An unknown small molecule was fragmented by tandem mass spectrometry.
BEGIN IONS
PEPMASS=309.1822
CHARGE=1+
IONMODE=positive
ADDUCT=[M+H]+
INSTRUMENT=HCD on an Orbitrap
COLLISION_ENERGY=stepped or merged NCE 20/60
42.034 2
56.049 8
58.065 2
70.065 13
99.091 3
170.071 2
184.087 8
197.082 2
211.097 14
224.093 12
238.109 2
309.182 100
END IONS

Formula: C17H20N6
Smiles: CN1CCN(c2cc3c(nn2)N2CCN3c3ccccc32)CC1
